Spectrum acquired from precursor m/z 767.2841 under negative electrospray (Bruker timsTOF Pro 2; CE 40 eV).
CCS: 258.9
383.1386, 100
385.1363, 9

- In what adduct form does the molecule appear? [2M-H]-
- Composition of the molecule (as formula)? C19H21ClN6O
